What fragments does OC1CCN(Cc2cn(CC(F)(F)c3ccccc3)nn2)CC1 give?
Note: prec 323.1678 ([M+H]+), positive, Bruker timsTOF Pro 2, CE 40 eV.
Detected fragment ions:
91.0552 23
109.0454 10
114.0922 100 C6H12NO+
120.0818 11
127.0368 79 C7H5F2+
133.0456 8
153.1034 15
223.1048 10
